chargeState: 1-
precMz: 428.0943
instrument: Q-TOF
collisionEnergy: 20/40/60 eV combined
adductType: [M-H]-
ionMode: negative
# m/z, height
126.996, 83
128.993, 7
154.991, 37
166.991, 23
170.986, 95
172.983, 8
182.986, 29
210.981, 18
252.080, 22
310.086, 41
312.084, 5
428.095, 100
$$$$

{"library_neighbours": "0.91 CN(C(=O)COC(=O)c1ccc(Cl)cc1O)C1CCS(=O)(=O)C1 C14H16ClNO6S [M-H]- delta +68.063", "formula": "C19H24ClNO6S", "fragments": "310.086 C15H17ClNO4-; 252.080 C13H15ClNO2-; 210.981 C9H4ClO4-; 182.986 C8H4ClO3-; 170.986 C7H4ClO3-; 166.991 C8H4ClO2-; 154.991 C7H4ClO2-; 126.996 C6H4ClO-", "smiles": "O=C(OCC(=O)N(C1CCCCC1)C1CCS(=O)(=O)C1)c1cc(Cl)ccc1O"}
